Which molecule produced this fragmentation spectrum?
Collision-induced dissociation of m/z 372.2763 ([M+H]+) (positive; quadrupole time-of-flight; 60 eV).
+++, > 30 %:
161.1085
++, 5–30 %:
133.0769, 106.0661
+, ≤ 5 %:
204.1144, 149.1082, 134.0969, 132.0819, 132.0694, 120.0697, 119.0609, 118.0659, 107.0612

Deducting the [M+H]+ adduct from the precursor gives 372.2763 - 1.0073 = 371.2690 Da.
12 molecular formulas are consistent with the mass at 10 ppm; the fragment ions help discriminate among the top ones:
C21H33N5O +1.4 ppm, 100%
C18H34FN5O2 -1.7 ppm, 18%
C19H38N3O2P -3.1 ppm, 18%
C18H37N5OS -7.7 ppm, 16%
C21H38FNOS +8.6 ppm, 12%
Top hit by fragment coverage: C21H33N5O [+1.4 ppm, RDBE 8]
Fragment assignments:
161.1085 C10H13N2+, loss of C11H21N3O
149.1082 C9H13N2+, loss of C12H21N3O
134.0969 C9H12N+, loss of C12H22N4O
133.0769 C8H9N2+, loss of C13H25N3O
119.0609 C7H7N2+, loss of C14H27N3O
118.0659 C8H8N+, loss of C13H26N4O
106.0661 C7H8N+, loss of C14H26N4O
Which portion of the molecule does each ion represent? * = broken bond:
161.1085 *Cc1ccc(N2CCCC2)nc1
149.1082 *c1ccc(N2CCCC2)nc1
Record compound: 3-[1-(cyclopentylmethyl)pyrrolidin-3-yl]-1-{[6-(pyrrolidin-1-yl)pyridin-3-yl]methyl}urea [C21H33N5O] O=C(NCc1ccc(N2CCCC2)nc1)NC1CCN(CC2CCCC2)C1
